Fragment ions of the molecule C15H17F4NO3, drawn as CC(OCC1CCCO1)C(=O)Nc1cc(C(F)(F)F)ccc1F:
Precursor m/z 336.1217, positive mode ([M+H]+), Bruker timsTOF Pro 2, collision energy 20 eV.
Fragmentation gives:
Masse 67.0545, Int. 50 = C5H7+
Masse 85.0649, Int. 999 = C5H9O+
Masse 101.0600, Int. 36 = C5H9O2+
Masse 129.0912, Int. 405 = C7H13O2+
Masse 336.1214, Int. 48 = C15H18F4NO3+
Collision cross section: 172.2
